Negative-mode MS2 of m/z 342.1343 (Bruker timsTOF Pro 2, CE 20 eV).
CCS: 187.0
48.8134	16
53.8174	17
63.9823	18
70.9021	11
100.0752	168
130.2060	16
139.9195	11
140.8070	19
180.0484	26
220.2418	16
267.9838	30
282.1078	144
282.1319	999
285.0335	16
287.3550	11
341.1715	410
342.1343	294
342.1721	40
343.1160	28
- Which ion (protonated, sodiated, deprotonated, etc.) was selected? [M-H]-
- Formula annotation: C17H23F2NO2S
- Which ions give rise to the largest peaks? 282.1319 C15H18F2NO2-, 282.1078 C15H19FO2S-, 100.0752 C5H10NO-
- Assigned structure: CCSC(C(=O)NC1CCOC1c1ccc(F)c(F)c1)C(C)C
